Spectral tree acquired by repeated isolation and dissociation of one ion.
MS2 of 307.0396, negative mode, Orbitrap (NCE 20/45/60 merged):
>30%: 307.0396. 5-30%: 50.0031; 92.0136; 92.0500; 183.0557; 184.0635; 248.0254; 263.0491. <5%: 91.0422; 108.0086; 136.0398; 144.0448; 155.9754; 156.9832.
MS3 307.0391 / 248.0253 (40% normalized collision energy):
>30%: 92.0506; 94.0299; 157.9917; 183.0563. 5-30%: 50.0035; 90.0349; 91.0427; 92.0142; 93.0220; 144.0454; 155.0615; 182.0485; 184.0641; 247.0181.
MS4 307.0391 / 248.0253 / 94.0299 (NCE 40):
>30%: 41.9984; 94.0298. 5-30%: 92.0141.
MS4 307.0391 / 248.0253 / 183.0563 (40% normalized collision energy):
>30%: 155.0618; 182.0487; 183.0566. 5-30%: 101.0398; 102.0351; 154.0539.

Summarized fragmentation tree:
C13H11N2O5S-, minus C2H3O2 gives C11H8N2O3S-, minus C6H4NO2S gives C5H4NO-
{"adduct": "[M-H]-", "formula": "C13H12N2O5S", "smiles": "COc1ccc(S(=O)(=O)Nc2ccc(C(=O)O)cc2)cn1"}
